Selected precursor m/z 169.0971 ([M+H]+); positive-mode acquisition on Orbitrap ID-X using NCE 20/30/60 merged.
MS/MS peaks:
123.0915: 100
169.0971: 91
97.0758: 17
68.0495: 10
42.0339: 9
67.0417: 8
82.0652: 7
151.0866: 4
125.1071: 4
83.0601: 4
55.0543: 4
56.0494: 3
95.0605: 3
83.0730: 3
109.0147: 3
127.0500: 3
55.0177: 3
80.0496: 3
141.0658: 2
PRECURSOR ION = C8H13N2O2+
FRAGMENTS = 151.0866 C8H11N2O+; 125.1071 C7H13N2+; 123.0915 C7H11N2+; 97.0758 C5H9N2+; 83.0601 C4H7N2+
FORMULA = C8H12N2O2
SMILES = Cc1n[nH]c(C)c1C(C)C(=O)O
